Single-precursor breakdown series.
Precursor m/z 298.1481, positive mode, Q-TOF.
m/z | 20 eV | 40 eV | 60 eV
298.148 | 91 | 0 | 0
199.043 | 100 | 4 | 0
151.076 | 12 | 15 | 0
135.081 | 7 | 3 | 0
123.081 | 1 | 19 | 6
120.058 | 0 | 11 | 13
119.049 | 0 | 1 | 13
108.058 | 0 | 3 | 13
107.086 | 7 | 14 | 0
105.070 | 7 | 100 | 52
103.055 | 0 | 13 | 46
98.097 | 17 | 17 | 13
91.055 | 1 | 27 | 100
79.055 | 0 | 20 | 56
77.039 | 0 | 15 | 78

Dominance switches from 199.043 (C9H11O3S+) to 91.055 (C7H7+) across the collision energy range.
Adduct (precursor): [M+H]+
Which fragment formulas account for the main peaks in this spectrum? 199.043 C9H11O3S+; 123.081 C8H11O+; 120.058 C8H8O+; 119.049 C8H7O+; 107.086 C8H11+; 105.070 C8H9+; 103.055 C8H7+; 98.097 C6H12N+
Which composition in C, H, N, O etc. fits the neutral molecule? C15H23NO3S
Proposed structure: COc1cc(C)c(C)cc1S(=O)(=O)N1CCCCCC1
